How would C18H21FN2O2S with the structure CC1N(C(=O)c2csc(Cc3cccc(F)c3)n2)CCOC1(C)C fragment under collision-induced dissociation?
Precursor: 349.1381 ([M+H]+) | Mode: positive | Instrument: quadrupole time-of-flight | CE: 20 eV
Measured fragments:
+++ (>30%) at m/z 263.0653 [C13H12FN2OS+],349.1387 [C18H22FN2O2S+].
++ (5-30%) at m/z 112.1130 [C7H14N+],220.0237 [C11H7FNOS+],264.0608,281.0765 [C13H14FN2O2S+].
+ (<5%) at m/z 86.0611 [C4H8NO+],238.0341.
